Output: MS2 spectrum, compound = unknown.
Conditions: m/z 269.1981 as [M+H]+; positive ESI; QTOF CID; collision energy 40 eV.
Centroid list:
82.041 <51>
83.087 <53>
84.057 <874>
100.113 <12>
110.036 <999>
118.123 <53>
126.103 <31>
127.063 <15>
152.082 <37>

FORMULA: C13H24N4O2
GROUPS: alcohol, urea, pyrazole
SMILES: CC(C)CC(CO)NC(=O)Nc1ccnn1C(C)C
